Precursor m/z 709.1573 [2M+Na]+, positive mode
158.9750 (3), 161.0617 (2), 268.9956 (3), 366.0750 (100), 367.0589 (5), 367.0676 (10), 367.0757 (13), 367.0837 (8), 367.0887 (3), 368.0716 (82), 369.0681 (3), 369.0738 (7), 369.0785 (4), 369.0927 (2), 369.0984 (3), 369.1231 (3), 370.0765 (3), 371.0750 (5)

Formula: C15H19Cl2N3O2
Smiles: c1cc(Cl)c(Cl)cc1CN(C(=O)C1(NC(N)=O)CC1)C(C)C
Instrument: Bruker timsTOF Pro 2
Collision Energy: 60 eV
Ccs: 252.2
